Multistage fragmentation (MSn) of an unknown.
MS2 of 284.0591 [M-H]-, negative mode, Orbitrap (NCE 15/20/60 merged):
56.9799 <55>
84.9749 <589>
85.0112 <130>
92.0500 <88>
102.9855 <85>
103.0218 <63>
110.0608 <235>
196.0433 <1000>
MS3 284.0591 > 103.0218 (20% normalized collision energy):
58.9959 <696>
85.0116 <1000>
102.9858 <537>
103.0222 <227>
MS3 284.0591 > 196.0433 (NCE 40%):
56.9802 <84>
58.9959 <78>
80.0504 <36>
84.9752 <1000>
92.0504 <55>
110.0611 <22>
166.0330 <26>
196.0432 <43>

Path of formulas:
C12H14NO5S- -(C8H7NO4)-> C4H7OS-
C12H14NO5S- -(C3H4O3)-> C9H10NO2S-
Formula	C12H15NO5S
Name	faropenem
Smiles	CC(O)C1C(=O)N2C(C(=O)O)=C(C3CCCO3)SC12
